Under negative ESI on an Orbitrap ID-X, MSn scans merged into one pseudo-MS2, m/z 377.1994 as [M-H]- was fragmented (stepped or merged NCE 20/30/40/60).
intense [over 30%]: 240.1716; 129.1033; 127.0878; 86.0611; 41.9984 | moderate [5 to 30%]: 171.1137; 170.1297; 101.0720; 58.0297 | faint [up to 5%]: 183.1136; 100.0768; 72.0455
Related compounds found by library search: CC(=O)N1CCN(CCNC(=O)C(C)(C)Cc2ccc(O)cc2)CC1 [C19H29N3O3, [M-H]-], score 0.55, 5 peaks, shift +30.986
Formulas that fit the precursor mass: C19H27FN4O3 (-0.1 ppm), C21H31ClN2O2 (-1.9 ppm), C16H28F2N4O4 (-3.1 ppm); 27 CHNOPSFCl formulas within 5 ppm
What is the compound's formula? C19H27FN4O3
Major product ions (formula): 240.1716 C12H22N3O2-, 129.1033 C6H13N2O-, 127.0878 C6H11N2O-, 86.0611 C4H8NO-, 41.9984 CNO-
Tentative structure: CC(C)C(=O)NCCNC(=O)C1CCCN(C(=O)Nc2ccccc2F)C1
